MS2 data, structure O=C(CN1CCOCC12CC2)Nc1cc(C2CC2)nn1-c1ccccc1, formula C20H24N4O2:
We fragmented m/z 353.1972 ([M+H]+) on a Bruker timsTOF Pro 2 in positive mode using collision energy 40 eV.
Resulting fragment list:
(96.0813 235)
(98.0607 66)
(98.0970 23)
(126.0920 1000)
(200.1192 90)
(212.1192 49)
(226.0981 102)
CCS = 186.9
